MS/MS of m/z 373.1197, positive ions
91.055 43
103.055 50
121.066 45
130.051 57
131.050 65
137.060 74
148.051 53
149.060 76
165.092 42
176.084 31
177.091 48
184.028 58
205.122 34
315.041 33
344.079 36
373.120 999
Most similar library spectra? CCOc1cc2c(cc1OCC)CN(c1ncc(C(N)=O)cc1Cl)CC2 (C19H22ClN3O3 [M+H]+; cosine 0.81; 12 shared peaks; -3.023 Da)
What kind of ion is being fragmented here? [M+Na]+
Monoisotopic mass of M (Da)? 350.1300
Formula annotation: C17H22N2O4S
Which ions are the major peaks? 149.060 C9H9O2+, 148.051 C9H8O2+, 103.055 C8H7+
Deduced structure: CCOc1cc(S(=O)(=O)Nc2ncccc2C)c(OCC)cc1C
Instrument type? Bruker timsTOF Pro 2
Energy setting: 20/40/60 eV combined
CCS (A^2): 188.8
